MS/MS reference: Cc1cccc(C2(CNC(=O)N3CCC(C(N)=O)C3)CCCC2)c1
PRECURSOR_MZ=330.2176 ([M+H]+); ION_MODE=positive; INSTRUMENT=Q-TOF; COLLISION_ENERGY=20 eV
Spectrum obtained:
(86.061 m/z, 3) C4H8NO+
(98.061 m/z, 14) C5H8NO+
(105.070 m/z, 2) C8H9+
(115.087 m/z, 100) C5H11N2O+
(124.040 m/z, 3) C6H6NO2+
(141.066 m/z, 19) C6H9N2O2+
(158.093 m/z, 10) C6H12N3O2+
(173.133 m/z, 2) C13H17+
(313.192 m/z, 12) C19H25N2O2+
(330.219 m/z, 97) C19H28N3O2+
Ion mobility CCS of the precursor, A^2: 178.7
